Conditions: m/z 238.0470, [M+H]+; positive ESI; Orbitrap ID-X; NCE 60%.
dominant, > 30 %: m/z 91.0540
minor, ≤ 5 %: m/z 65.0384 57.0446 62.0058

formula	C10H11N3S2
smiles	CNc1nnc(SCc2ccccc2)s1
